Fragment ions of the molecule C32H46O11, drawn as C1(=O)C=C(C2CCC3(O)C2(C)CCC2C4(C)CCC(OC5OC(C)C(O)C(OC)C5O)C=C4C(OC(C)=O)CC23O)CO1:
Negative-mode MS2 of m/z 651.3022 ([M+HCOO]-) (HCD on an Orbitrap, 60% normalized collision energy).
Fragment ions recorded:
<127.0398, 88>(C6H7O3-) <109.0291, 49>(C6H5O2-) <101.0243, 22>(C4H5O3-) <99.0449, 41>(C5H7O2-) <97.0291, 28>(C5H5O2-) <88.0164, 22>(C3H4O3-) <85.0292, 100>(C4H5O2-) <83.0499, 49>(C5H7O-) <81.0344, 40>(C5H5O-) <71.0135, 30>(C3H3O2-)
